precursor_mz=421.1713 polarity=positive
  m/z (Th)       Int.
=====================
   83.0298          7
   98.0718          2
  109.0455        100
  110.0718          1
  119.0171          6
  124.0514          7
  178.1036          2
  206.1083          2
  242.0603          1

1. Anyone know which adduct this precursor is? [M+H]+
2. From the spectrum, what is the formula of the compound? C20H25FN4O3S
3. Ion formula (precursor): C20H26FN4O3S+
4. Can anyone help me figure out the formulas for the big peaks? 119.0171 C4H7O2S+; 109.0455 C7H6F+
5. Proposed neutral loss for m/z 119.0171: C16H19FN4O
6. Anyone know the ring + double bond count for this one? 10
7. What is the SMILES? Cc1cc(NC(=O)CN(Cc2cccc(F)c2)C2CC2)n(C2CCS(=O)(=O)C2)n1
8. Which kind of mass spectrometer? Bruker timsTOF Pro 2
9. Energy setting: 60 eV
10. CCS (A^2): 197.3
